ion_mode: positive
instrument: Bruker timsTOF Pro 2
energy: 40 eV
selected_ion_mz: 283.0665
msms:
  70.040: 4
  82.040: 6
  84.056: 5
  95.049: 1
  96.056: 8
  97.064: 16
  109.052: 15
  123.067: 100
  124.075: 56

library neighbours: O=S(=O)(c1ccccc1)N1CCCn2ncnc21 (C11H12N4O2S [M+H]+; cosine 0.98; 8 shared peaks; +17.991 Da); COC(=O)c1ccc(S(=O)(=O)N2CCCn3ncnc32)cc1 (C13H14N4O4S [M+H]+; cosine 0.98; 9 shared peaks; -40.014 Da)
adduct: [M+H]+
candidate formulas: C11H11FN4O2S (+1.9 ppm), C9H13F2N2O4P (+4.0 ppm), C8H15ClF4N2S (+4.1 ppm), C14H16ClO2P (+5.6 ppm), C18H12ClF (-6.9 ppm); 43 CHNOPSFCl formulas within 10 ppm
formula: C11H11FN4O2S
fragments: 84.056 C3H6N3+; 82.040 C3H4N3+; 70.040 C2H4N3+
smiles: O=S(=O)(c1ccc(F)cc1)N1CCCn2ncnc21
